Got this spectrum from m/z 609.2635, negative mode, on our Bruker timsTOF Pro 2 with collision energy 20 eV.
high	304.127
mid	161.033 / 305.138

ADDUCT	[2M-H]-
FORMULA	C13H18F3N3O2
PRECURSOR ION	C26H35F6N6O4-
SMILES	CC(C)(C)C(CO)NC(=O)Nc1ccc(C(F)(F)F)nc1
